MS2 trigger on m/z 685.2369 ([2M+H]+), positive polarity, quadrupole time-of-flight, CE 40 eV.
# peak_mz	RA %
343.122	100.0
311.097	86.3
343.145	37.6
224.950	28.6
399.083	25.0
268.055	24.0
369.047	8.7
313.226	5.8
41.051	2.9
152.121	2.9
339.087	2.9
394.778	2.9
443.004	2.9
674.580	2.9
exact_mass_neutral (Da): 342.1150. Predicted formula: C17H18N4O2S. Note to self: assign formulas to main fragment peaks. 343.122 C17H19N4O2S+; 311.097 C16H15N4OS+; 268.055 C14H10N3OS+. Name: 7-[3-(methoxymethyl)-1-benzothiophene-2-carbonyl]-3-methyl-5H,6H,7H,8H-[1,2,4]triazolo[4,3-a]pyrazine. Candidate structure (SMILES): COCc1c(C(=O)N2CCn3c(C)nnc3C2)sc2ccccc12.
